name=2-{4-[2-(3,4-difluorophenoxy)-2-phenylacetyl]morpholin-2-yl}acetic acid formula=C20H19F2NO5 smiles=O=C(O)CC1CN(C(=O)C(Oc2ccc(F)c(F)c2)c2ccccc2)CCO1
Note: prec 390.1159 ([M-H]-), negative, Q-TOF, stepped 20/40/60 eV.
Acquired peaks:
(129.0159, 100), (390.1152, 73),
(113.0215, 24), (245.0418, 19),
(89.0027, 7), (151.0399, 6),
(219.0626, 5), (172.0579, 5),
(93.0142, 4), (144.0667, 3),
(109.0091, 2)
Collision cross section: 189.6
